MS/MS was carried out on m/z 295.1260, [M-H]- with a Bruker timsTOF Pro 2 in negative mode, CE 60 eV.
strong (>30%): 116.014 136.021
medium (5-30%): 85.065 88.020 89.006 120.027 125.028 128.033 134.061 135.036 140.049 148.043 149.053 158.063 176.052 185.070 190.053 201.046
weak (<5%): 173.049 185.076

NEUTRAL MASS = 296.1336
FORMULA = C15H18F2N2O2
PRECURSOR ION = C15H17F2N2O2-
FRAGMENTS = 136.021 C7H3FNO-, 128.033 C6H4F2N-, 116.014 C7H2NO-
SMILES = CC(C)C(=O)N1CCCC1C(=O)Nc1ccc(F)cc1F
NAME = N-(2,4-difluorophenyl)-1-(2-methylpropanoyl)pyrrolidine-2-carboxamide
